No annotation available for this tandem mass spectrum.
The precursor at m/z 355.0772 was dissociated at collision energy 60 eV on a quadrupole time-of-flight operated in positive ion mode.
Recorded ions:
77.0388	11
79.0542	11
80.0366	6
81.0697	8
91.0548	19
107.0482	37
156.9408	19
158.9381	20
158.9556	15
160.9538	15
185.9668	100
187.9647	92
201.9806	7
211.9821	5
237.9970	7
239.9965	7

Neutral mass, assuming [M+H]+: 355.0772 - 1.0073 = 354.0699 Da.
The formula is C14H19BrN4O2 (+2.2 ppm, RDBE 7).
Given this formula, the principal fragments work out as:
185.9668 C5H5BrN3+, loss of C9H15NO2
158.9556 C4H4BrN2+, loss of C10H16N2O2
156.9408 C4H2BrN2+, loss of C10H18N2O2
107.0482 C7H7O+, loss of C7H13BrN4O
91.0548 C7H7+, loss of C7H13BrN4O2
Cleaved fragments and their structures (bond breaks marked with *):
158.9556 *c1ncc(Br)cn1
156.9408 *c1ncc(Br)cn1
The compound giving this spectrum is (2R,3S)-2-[1-(5-bromopyrimidin-2-yl)piperidin-4-yl]oxolane-3-carboxamide, C14H19BrN4O2, SMILES NC(=O)C1CCOC1C1CCN(c2ncc(Br)cn2)CC1.
